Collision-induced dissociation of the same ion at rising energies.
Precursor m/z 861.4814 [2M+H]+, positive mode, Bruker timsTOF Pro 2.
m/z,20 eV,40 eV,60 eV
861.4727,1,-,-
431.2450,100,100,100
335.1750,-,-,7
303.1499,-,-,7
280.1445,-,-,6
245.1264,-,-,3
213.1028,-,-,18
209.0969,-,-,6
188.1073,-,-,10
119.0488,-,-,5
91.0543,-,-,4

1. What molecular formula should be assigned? C26H30N4O2
2. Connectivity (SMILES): Cc1cc(C)n(Cc2cccc(C(=O)N3CC4OCCN(Cc5ccccc5)C4C3)c2)n1
